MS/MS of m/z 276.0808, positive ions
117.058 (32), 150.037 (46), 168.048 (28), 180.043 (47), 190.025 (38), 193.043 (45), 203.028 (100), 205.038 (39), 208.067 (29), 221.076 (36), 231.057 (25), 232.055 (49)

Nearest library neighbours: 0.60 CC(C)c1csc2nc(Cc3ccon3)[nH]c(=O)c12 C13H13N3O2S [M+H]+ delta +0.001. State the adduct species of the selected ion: [M+H]+. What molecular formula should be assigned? C13H13N3O2S. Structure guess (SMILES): CC(C)c1csc2nc(Cc3cnoc3)[nH]c(=O)c12. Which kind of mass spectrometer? Bruker timsTOF Pro 2. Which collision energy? 40 eV. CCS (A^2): 162.7.
